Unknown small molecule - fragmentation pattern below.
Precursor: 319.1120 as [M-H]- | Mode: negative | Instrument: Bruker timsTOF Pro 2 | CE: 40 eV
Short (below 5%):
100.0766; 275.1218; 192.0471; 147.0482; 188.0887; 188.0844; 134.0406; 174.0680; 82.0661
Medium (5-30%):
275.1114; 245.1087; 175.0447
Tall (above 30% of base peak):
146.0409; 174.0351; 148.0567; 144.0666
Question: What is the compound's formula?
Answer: C16H17FN2O4
Question: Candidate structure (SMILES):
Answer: c12ccc(F)cc1[nH]cc2CC(=O)N1CCOC(CC(=O)O)C1
Question: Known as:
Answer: 2-{4-[2-(6-fluoro-1H-indol-3-yl)acetyl]morpholin-2-yl}acetic acid
